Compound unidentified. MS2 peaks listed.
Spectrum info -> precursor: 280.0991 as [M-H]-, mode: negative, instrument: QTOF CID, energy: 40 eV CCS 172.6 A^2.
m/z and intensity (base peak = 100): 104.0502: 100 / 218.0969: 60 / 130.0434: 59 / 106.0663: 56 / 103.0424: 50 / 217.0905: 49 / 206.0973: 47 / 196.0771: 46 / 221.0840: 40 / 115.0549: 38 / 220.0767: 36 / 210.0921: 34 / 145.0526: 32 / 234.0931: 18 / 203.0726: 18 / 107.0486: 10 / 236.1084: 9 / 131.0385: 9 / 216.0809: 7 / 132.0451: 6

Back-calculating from [M-H]-, 280.0991 + 1.0073 yields a neutral mass of 281.1064 Da.
Note: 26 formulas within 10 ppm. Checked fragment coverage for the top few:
C8H17FN5O3P +3.8 ppm, 96%
C17H15NO3 +4.2 ppm, 99%
C15H12FN5 -4.6 ppm, 89%
C7H13F2N7O3 +5.6 ppm, 96%
C12H13F2N5O -8.7 ppm, 99%
Parsimony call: C17H15NO3 (+4.2 ppm, RDBE 11) beats C12H13F2N5O, which covers the fragments equally but needs more heteroatom kinds.
Candidate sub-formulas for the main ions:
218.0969 C16H12N-, loss of CH2O3
217.0905 C16H11N-, loss of CH3O3
206.0973 C15H12N-, loss of C2H2O3
130.0434 C9H6O-, loss of C8H8NO2
106.0663 C7H8N-, loss of C10H6O3
104.0502 C7H6N-, loss of C10H8O3
103.0424 C7H5N-, loss of C10H9O3
Fragment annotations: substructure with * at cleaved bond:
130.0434 *C(=O)C1Cc2ccccc21
106.0663 *Nc1ccc(C)c(*)c1
104.0502 *Nc1ccc(C)c(*)c1
103.0424 *Nc1ccc(C)c(*)c1
The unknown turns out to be 5-{bicyclo[4.2.0]octa-1,3,5-triene-7-amido}-2-methylbenzoic acid; its formula is C17H15NO3 and its SMILES is c1ccc2c(c1)CC2C(=O)Nc1ccc(C)c(C(=O)O)c1.
